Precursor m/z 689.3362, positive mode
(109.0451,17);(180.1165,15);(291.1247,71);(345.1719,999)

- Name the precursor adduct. [2M+H]+
- Best-fit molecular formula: C18H21FN4O2
- Structure, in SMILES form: C1C(C(=O)N(Cc2ccccc2F)CC2CC2)CCc2n[nH]c(=O)n21
- Instrument: Bruker timsTOF Pro 2
- CE: 40 eV
- CCS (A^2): 262.6
